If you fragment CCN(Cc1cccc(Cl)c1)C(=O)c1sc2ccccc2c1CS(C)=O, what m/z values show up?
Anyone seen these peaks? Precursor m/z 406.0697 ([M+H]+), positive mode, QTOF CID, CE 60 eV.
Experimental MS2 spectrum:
{"x": [250.045,235.058,221.042,175.022,147.027,146.019,125.016,99.000,89.039],
 "h": [7,3,4,24,26,3,100,4,10],
 "ann": ["","","","C10H7OS+","C9H7S+","C9H6S+","C7H6Cl+","","C7H5+"]}
Collision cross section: 186.8
